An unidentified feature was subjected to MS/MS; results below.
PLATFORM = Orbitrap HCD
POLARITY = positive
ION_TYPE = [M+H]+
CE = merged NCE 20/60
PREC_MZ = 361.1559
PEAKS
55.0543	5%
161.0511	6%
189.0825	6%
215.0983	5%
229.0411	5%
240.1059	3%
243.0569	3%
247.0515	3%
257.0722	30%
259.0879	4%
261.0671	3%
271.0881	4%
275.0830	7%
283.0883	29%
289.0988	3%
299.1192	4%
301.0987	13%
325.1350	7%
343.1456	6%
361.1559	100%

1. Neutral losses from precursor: H4O2 (two waters) to 325.1350
2. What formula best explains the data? C19H21FN2O4
3. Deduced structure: CC1CCc2c(N3CCC(O)CC3)c(F)cc3c(=O)c(C(=O)O)cn1c23
4. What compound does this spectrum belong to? nadifloxacin
